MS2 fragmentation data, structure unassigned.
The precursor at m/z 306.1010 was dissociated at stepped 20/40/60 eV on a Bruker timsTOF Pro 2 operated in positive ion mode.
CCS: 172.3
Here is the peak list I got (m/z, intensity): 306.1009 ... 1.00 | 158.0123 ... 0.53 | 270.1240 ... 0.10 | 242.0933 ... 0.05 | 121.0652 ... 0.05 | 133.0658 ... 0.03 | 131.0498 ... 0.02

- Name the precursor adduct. [M+H]+
- Which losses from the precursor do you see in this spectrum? ClH (hydrogen chloride) to 270.1240
- Candidate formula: C15H16ClN3O2
- Suggested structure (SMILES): CCOc1ccc2c(c1)CN(c1cn[nH]c(=O)c1Cl)CC2
- Which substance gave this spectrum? 4-chloro-5-(7-ethoxy-1,2,3,4-tetrahydroisoquinolin-2-yl)-2,3-dihydropyridazin-3-one
